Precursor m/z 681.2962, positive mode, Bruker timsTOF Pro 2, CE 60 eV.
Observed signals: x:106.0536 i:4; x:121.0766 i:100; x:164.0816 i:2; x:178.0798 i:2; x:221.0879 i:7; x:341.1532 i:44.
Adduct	[2M+H]+
Formula	C17H17FN6O
Fragments	121.0766 C7H9N2+
Smiles	Cc1nc(C(=O)NC2CC(C)n3ccnc32)nn1-c1ccc(F)cc1
